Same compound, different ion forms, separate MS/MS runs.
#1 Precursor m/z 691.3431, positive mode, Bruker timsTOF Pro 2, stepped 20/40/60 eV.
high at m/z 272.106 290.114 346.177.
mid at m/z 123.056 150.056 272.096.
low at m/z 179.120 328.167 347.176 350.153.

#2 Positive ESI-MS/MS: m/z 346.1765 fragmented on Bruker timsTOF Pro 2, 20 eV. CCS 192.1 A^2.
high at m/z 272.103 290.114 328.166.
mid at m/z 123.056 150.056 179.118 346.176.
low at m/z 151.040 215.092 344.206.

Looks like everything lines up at 345.1679 from 691.3431 as [2M+H]+; 345.1692 from 346.1765 as [M+H]+ neutral.
Based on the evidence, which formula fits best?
C18H23N3O4
MS2 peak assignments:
from the [M+H]+ precursor, 328.166 C18H22N3O3+, 290.114 C14H16N3O4+, 272.103 C14H14N3O3+, 179.118 C10H15N2O+, 123.056 C6H7N2O+
Top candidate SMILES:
CCc1c(C(=O)Nc2ccc(C(=O)O)c(OC)c2)cnn1C(C)(C)C
